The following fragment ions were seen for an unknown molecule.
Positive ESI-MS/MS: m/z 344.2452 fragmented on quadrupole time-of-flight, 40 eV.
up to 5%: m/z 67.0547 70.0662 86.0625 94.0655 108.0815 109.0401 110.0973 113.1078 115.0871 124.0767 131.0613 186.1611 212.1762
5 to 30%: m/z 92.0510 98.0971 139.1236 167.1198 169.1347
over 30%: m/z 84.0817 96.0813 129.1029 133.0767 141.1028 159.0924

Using [M+H]+, the arithmetic 344.2452 - 1.0073 gives 343.2379 Da for M.
Candidates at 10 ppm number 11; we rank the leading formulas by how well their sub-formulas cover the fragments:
C19H29N5O +2.1 ppm, 99%
C16H30FN5O2 -1.3 ppm, 67%
C17H34N3O2P -2.7 ppm, 67%
Chosen: C19H29N5O. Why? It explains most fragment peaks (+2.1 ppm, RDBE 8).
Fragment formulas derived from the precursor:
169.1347 C9H17N2O+, loss of C10H13N3
159.0924 C10H11N2+, loss of C9H19N3O
141.1028 C7H13N2O+, loss of C12H17N3
139.1236 C8H15N2+, loss of C11H15N3O
133.0767 C8H9N2+, loss of C11H21N3O
129.1029 C6H13N2O+, loss of C13H17N3
98.0971 C6H12N+, loss of C13H18N4O
96.0813 C6H10N+, loss of C13H20N4O
84.0817 C5H10N+, loss of C14H20N4O; tetrahydropyridinium (piperidine type)
Fragments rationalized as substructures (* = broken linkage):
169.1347 *C1CCN(CC(=O)N(C)C)CC1
159.0924 *C(C)c1nc2ccccc2n1C
139.1236 *CN1CCC(NC(*)C)CC1
133.0767 *c1nc2ccccc2n1C
The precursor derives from N,N-dimethyl-2-(4-{[1-(1-methyl-1H-1,3-benzodiazol-2-yl)ethyl]amino}piperidin-1-yl)acetamide (C19H29N5O), SMILES CC(NC1CCN(CC(=O)N(C)C)CC1)c1nc2ccccc2n1C.
